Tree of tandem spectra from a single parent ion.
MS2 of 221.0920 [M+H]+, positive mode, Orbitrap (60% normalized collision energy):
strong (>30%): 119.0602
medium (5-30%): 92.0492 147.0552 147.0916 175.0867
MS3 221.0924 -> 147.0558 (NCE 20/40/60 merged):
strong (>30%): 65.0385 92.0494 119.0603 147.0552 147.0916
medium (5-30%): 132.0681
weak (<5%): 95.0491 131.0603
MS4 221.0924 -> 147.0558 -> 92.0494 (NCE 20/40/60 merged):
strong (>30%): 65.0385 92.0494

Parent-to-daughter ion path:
C11H13N2O3+ -(C3H6O2)-> C8H7N2O+ -(C2HNO)-> C6H6N+
Suggest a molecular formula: C11H12N2O3. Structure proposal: CCn1c(=O)n(CC(=O)O)c2ccccc21.
